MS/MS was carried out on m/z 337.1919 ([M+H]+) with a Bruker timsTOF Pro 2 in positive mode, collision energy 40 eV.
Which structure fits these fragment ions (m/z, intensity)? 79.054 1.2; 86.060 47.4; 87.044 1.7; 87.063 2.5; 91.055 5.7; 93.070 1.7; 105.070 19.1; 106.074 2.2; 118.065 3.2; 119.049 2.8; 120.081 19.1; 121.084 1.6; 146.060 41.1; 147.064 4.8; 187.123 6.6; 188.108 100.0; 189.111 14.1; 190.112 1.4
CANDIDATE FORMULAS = C16H27F3N2S (-0.2 ppm), C21H24N2O2 (+2.5 ppm), C18H28ClF3 (+4.3 ppm), C13H28N4O4S (+4.5 ppm), C10H24N8O5 (-7.0 ppm); 32 CHNOPSFCl formulas within 10 ppm
FORMULA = C21H24N2O2
DIAGNOSTIC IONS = 91.055 = benzyl/tropylium
GROUPS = amide, benzene ring
SMILES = O=C(CCc1ccccc1)NCCCC(=O)N1Cc2ccccc2C1
